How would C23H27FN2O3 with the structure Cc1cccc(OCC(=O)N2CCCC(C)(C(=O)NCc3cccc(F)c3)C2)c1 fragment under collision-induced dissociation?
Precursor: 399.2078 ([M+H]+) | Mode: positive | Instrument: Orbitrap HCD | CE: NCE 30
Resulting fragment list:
246.1488 (100, C15H20NO2+), 218.1541 (29, C14H20NO+), 98.0963 (26, C6H12N+), 233.1449 (12, C14H18FN2+), 291.1506 (11, C16H20FN2O2+), 109.0448 (10, C7H6F+), 139.0992 (7, C8H13NO+), 110.0963 (7, C7H12N+), 121.0648 (7, C8H9O+), 399.2082 (6, C23H28FN2O3+), 381.1978 (4, C23H26FN2O2+), 263.1554 (3, C15H20FN2O+), 137.1074 (3, C8H13N2+), 229.1024 (2)
